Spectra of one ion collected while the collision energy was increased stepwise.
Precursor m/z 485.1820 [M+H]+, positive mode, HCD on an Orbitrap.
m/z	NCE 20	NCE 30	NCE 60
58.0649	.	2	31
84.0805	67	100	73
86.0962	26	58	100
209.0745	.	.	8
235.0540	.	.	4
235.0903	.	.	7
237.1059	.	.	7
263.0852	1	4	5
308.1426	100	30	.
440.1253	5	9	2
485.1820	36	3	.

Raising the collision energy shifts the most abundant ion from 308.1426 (C15H22N3O2S+) to 86.0962 (C5H12N+).
- Key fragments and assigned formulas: 308.1426 C15H22N3O2S+; 86.0962 C5H12N+; 84.0805 C5H10N+; 58.0649 C3H8N+
- Which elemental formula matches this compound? C22H27F3N4O3S
- Structure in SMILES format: CN(C)CCCn1c2c(c(SCC(=O)Nc3ccc(OC(F)(F)F)cc3)nc1=O)CCCC2
